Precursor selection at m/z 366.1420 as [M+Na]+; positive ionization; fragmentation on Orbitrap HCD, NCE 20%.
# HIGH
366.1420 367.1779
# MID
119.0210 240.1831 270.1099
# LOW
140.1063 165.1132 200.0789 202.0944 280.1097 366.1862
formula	C18H21N3O4
smiles	COc1ccccc1OCC(=O)N1CCCC(Oc2ncccn2)C1
